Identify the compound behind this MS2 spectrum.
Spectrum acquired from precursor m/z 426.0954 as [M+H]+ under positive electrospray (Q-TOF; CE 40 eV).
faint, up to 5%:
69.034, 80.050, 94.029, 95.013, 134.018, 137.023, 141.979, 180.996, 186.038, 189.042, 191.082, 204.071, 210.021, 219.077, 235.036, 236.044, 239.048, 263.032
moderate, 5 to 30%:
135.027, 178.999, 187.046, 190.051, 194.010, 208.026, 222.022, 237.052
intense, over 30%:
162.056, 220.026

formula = C21H19N3O3S2
groups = amide; furan; thiophene; thiazole
smiles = c1(C)oc(-c2ccco2)nc1CC(=O)N1CCc2sc(-c3csc(C)n3)cc2C1
